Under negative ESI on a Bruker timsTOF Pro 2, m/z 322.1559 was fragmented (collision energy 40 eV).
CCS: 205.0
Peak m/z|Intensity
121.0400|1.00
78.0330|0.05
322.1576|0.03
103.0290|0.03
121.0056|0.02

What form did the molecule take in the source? [M-H]-. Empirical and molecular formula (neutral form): C19H21N3O2. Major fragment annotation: 121.0400 C6H5N2O-, 103.0290 C6H3N2-, 78.0330 C5H4N-. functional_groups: amide; benzene ring; pyridine. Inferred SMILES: Cc1cccc(C2(NC(=O)c3ccc(C(N)=O)nc3)CCCC2)c1.
